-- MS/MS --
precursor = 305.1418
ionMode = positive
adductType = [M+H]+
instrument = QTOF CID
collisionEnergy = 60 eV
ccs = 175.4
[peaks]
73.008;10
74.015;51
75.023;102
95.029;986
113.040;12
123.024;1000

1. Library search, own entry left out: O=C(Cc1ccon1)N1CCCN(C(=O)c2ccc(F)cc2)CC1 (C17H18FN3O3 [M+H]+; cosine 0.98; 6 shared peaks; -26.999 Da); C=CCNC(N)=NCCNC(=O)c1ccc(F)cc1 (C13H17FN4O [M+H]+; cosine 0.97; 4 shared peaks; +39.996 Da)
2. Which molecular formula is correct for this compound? C15H17FN4O2
3. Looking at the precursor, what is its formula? C15H18FN4O2+
4. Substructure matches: amide, tertiary amine, benzene ring, piperazine, aryl fluoride
5. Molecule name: 1-(4-fluorobenzoyl)-4-[(3-methyl-1,2,4-oxadiazol-5-yl)methyl]piperazine
6. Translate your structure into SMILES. Cc1noc(CN2CCN(C(=O)c3ccc(F)cc3)CC2)n1
